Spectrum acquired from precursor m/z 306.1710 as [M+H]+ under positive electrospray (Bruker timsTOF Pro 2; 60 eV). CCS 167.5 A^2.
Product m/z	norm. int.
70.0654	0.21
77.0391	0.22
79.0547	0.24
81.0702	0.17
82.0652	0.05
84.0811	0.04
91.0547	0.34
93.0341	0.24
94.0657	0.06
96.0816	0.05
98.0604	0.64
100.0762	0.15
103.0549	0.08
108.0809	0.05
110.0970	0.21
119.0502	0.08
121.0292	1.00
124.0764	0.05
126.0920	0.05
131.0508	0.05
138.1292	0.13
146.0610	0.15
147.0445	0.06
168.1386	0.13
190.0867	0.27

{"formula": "C17H23NO4", "smiles": "O=C(O)c1ccccc1OCCN1CCOC2CCCCC21"}
